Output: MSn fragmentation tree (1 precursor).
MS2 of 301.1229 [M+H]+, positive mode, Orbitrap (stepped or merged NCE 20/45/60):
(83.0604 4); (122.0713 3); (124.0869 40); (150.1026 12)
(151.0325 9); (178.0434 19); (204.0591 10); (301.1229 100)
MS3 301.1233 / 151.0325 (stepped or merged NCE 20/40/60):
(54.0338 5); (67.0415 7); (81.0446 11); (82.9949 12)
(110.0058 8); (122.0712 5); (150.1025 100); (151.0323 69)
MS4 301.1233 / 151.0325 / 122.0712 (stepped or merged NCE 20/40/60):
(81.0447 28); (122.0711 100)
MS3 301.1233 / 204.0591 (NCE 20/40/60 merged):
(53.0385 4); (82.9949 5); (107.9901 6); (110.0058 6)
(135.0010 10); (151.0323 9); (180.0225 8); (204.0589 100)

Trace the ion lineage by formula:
C14H17N6S+, minus C4H7N3 gives C10H10N3S+
Question: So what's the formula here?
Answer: C14H16N6S
Question: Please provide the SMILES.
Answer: Cn1ccnc1N1CCN(c2nc3cnccc3s2)CC1
